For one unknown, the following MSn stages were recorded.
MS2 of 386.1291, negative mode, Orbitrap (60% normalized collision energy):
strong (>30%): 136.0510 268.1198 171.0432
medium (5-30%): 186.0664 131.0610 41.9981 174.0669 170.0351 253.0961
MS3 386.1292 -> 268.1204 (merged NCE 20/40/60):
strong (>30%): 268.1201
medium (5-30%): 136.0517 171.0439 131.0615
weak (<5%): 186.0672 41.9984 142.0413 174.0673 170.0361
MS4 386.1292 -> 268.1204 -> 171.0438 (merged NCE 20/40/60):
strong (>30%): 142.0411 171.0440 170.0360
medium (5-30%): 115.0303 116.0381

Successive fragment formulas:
C18H20N5O3S- -(C4H6O2S)-> C14H14N5O-
1. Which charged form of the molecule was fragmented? [M-H]-
2. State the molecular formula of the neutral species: C18H21N5O3S
3. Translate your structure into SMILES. Cc1nn(C2CCS(=O)(=O)C2)c(C)c1NC(=O)c1ccc2c(c1)ncn2C
